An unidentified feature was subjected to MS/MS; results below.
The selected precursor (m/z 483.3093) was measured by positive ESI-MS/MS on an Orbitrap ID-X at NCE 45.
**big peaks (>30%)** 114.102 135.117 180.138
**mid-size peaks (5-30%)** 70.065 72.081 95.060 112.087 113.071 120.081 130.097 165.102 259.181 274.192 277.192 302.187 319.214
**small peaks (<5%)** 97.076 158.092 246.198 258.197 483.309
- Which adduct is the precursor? [M+H]+
- Which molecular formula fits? C26H38N6O3
- Give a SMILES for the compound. NC(=O)C(Cc1ccccc1)NC(=O)C(CCCN=C(N)N)NC(=O)C12CC3CC(CC(C3)C1)C2
